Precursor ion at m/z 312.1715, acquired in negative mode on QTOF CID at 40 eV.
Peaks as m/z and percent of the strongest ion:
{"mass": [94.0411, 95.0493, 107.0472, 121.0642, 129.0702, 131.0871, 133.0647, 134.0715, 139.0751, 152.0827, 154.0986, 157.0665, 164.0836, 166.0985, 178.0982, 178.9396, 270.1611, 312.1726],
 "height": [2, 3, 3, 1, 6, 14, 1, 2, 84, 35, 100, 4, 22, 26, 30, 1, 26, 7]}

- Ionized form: [M-H]-
- Provide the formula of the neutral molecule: C18H23N3O2
- Suggested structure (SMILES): Cn1nc(CCOC)cc1NC(=O)CC1CC1c1ccccc1
